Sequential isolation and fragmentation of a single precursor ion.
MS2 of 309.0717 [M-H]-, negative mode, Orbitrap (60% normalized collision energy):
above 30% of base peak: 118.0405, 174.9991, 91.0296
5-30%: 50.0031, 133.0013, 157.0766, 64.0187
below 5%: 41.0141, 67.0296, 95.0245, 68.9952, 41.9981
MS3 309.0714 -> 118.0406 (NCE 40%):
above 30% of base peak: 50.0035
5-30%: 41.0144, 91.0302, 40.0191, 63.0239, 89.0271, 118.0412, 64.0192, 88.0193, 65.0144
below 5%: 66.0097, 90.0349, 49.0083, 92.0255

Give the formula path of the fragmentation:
C12H8F3N6O- -(C6H4F3N3O)-> C6H4N3-
Formula: C12H9F3N6O
Smiles: Cn1cc(NC(=O)c2ccc3nncn3c2)c(C(F)(F)F)n1
